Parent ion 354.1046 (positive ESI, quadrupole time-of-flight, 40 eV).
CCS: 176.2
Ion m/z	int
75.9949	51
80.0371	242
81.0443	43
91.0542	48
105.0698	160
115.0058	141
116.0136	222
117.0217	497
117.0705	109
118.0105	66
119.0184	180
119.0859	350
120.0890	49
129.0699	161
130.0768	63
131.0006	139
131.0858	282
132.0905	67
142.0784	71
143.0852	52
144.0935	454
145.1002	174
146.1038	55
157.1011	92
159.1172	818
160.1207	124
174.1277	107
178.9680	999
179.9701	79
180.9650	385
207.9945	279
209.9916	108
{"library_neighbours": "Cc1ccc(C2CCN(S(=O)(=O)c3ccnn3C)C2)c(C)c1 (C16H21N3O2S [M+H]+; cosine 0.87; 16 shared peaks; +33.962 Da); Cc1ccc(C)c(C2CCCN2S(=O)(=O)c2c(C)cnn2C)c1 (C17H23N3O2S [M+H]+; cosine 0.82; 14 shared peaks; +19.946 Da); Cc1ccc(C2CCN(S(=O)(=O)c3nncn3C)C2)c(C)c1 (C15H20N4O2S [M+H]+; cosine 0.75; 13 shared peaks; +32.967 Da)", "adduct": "[M+H]+", "formula": "C16H20ClN3O2S", "rdbe": "8", "smiles": "c1(Cl)cnn(C)c1S(=O)(=O)N1CCC(c2cc(C)cc(C)c2)C1"}
